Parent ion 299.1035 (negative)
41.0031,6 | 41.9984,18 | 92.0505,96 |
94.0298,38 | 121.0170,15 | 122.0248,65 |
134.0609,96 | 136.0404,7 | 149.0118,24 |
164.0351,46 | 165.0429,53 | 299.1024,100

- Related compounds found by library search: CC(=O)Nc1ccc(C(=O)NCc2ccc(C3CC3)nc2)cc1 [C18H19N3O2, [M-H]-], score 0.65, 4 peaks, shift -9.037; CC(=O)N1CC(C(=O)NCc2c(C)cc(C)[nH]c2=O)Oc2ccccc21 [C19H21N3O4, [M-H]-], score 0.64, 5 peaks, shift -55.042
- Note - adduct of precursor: [M-H]-
- Theoretical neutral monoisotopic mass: 300.1110
- What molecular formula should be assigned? C16H16N2O4
- What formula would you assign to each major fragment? 165.0429 C8H7NO3-, 164.0351 C8H6NO3-, 134.0609 C8H8NO-, 122.0248 C6H4NO2-, 92.0505 C6H6N-
- Do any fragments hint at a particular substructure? 41.9984 = cyanate
- Index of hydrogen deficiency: 10
- What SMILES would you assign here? CC(=O)Nc1ccc(Oc2ccc(NC(C)=O)cc2O)cc1
- Identify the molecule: N-(4-(4-Acetamido-2-hydroxyphenoxy)phenyl)acetamide
- Which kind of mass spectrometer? Orbitrap ID-X, MSn scans merged into one pseudo-MS2
- Which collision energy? NCE 20/40/45/60 merged
